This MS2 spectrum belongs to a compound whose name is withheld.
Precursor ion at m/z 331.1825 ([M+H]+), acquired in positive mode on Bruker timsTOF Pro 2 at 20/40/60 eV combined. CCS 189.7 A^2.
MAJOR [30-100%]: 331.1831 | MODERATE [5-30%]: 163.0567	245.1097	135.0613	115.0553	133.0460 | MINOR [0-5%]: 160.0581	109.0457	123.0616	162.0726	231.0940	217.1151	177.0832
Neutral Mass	330.1744
Precursor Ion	C19H24FN2O2+
Fragments	245.1097 C14H14FN2O+, 135.0613 C9H8F+, 133.0460 C9H6F+, 123.0616 C8H8F+, 109.0457 C7H6F+
Diagnostic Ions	109.0457 = fluorobenzyl
Formula	C19H23FN2O2
Rdbe	9
Groups	benzene ring; aryl fluoride
Smiles	Cc1cc(C=Cc2nnc(C3CCOC3C(C)(C)C)o2)ccc1F
